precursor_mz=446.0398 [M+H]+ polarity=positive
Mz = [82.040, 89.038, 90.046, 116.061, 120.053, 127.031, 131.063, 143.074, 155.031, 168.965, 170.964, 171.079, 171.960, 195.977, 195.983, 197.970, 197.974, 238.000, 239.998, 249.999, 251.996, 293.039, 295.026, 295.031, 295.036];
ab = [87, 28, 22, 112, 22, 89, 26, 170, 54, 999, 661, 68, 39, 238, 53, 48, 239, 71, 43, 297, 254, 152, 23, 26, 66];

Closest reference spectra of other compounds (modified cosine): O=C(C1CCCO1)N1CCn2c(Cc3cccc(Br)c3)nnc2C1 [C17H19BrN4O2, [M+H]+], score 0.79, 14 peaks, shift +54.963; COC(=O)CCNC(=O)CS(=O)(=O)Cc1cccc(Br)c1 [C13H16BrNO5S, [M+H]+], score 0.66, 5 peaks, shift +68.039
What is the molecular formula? C19H17BrClN5O
Give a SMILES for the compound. O=C(Nc1ccc(Cl)cc1)N1CCn2c(Cc3cccc(Br)c3)nnc2C1
Which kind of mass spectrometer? Bruker timsTOF Pro 2
CE: 60 eV
Collision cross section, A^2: 201.8
